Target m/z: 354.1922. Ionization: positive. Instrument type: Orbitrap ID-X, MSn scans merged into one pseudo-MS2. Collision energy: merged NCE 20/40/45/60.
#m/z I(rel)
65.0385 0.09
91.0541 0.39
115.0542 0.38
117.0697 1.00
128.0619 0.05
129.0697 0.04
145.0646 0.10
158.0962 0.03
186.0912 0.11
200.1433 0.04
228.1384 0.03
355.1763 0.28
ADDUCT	[M+H]+
FORMULA	C19H23N5O2
SMILES	c1ccccc1C1(C(=O)N2CCC(n3cnc(C(N)=O)c3N)CC2)CC1
NAME	5-amino-1-[1-(1-phenylcyclopropanecarbonyl)piperidin-4-yl]-1H-imidazole-4-carboxamide
